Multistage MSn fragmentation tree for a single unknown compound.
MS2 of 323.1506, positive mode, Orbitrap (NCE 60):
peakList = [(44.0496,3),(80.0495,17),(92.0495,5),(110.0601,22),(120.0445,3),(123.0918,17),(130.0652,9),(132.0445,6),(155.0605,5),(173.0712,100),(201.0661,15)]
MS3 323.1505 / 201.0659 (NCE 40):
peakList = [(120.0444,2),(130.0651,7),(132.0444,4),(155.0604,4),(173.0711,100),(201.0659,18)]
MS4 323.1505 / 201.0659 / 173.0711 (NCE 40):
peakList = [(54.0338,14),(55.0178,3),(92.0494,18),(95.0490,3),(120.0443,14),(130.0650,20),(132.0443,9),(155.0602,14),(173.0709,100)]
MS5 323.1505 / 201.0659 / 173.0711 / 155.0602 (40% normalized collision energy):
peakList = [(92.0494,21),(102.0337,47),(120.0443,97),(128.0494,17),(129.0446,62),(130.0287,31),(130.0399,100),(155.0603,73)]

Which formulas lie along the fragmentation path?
C18H19N4O2+, minus C7H10N2 gives C11H9N2O2+, minus CO gives C10H9N2O+, minus H2O gives C10H7N2+
{"adduct": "[M+H]+", "formula": "C18H18N4O2", "smiles": "CN(Cc1ccccn1)C(=O)CCc1nc2ccccc2c(=O)[nH]1"}
